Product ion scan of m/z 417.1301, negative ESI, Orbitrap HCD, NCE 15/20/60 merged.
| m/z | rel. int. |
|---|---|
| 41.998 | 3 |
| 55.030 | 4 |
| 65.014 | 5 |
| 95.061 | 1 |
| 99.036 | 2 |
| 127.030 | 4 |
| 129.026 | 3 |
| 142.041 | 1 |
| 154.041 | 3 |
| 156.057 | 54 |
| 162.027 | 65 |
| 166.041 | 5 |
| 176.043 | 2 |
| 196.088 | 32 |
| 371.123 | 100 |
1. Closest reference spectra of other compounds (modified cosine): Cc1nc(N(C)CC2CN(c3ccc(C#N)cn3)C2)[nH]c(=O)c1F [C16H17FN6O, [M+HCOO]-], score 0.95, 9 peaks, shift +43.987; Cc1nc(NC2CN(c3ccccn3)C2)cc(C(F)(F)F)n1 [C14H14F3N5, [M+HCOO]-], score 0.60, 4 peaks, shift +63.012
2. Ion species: [M+HCOO]-
3. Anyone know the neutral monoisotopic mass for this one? 372.1322
4. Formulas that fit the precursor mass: C15H16F4N6O (-0.7 ppm), C11H24N4O8S (+1.1 ppm), C12H17FN8O5 (+3.5 ppm), C10H19F3N8O2S (+4.1 ppm); 52 CHNOPSFCl formulas within 5 ppm
5. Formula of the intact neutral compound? C15H16F4N6O
6. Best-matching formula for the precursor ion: C16H17F4N6O3-
7. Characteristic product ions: 41.998 = cyanate
8. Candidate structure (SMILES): Fc1c(C)nc(N(C)CC2CN(c3cc(C(F)(F)F)ncn3)C2)[nH]c1=O
